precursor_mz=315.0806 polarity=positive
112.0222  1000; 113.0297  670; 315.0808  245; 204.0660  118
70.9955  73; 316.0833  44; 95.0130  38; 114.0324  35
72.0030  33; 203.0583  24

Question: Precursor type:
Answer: [M+H]+
Question: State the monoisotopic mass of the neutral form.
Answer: 314.0725
Question: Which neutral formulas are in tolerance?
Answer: C16H14N2O3S (+2.6 ppm), C15H19ClO3S (-3.2 ppm), C11H14F4N2O2S (+6.7 ppm), C17H15O4P (+8.0 ppm), C13H15F5OS (-9.7 ppm); 68 CHNOPSFCl formulas within 10 ppm
Question: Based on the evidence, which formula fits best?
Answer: C16H14N2O3S
Question: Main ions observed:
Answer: 204.0660 C11H10NO3+, 113.0297 C5H7NS+, 112.0222 C5H6NS+, 95.0130 C5H3O2+
Question: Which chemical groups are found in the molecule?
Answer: amide, benzene ring, furan, thiazole
Question: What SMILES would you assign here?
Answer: Cc1ncc(COc2ccc(NC(=O)c3ccco3)cc2)s1
Question: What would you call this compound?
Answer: N-{4-[(2-methyl-1,3-thiazol-5-yl)methoxy]phenyl}furan-2-carboxamide
Question: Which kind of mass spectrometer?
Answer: Bruker timsTOF Pro 2
Question: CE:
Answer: stepped 20/40/60 eV
Question: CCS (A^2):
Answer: 165.3
